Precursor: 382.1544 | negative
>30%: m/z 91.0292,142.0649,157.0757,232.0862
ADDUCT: [M-H]-
FORMULA: C24H21N3O2
FRAGMENTS: 232.0862 C15H10N3-, 157.0757 C10H9N2-, 142.0649 C10H8N-, 91.0292 C5H3N2-
SMILES: Cc1cc(NC(=O)c2cccn(Cc3ccccc3C)c2=O)c2ccccc2n1
INSTRUMENT: Orbitrap ID-X
COLLISION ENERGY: NCE 60
